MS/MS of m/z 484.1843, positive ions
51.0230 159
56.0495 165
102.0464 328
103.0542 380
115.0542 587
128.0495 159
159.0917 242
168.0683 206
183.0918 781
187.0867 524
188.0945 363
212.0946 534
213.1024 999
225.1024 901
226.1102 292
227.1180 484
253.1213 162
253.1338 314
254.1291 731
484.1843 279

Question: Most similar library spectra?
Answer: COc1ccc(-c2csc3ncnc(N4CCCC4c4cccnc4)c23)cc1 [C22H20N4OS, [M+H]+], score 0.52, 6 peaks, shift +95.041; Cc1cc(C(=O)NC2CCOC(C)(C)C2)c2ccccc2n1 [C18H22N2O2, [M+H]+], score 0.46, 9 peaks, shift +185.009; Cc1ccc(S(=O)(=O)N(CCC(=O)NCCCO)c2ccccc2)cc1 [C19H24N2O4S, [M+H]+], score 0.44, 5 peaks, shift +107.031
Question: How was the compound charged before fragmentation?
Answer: [M+H]+
Question: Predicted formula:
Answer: C26H24F3N3O3
Question: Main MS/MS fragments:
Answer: 254.1291 C15H16N3O+; 225.1024 C14H13N2O+; 213.1024 C13H13N2O+; 183.0918 C12H11N2+; 115.0542 C9H7+
Question: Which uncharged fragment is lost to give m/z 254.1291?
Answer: C11H9F3O2
Question: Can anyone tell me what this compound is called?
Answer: gamma-Secretase Modulators
Question: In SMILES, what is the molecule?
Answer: COc1cc(C=C2CCC3COCC(c4cc(F)c(F)c(F)c4)N3C2=O)ccc1-n1cnc(C)c1
Question: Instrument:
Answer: Orbitrap ID-X, MSn scans merged into one pseudo-MS2
Question: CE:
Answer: NCE 20/40/60 merged
